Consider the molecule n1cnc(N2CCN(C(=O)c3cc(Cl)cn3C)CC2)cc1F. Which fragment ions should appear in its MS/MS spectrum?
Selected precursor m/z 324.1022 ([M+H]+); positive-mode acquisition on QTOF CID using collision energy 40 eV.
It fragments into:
dominant [30-100%]: 142.006. intermediate [5-30%]: 114.011,211.064. minor [0-5%]: 70.065,78.033,87.000,140.062,166.077,183.104.
CCS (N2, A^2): 179.8
